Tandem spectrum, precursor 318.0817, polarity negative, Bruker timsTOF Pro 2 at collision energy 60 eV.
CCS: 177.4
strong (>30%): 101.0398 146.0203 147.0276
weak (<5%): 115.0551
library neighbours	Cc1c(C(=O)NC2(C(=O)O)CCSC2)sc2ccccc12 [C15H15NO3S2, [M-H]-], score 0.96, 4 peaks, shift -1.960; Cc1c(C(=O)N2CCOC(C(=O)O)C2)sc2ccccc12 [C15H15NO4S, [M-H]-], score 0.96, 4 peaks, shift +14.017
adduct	[M-H]-
formula	C16H17NO4S
precursor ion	C16H16NO4S-
fragments	147.0276 C9H7S-; 146.0203 C9H6S-
smiles	Cc1c(C(=O)N2CCOC(CC(=O)O)C2)sc2ccccc12
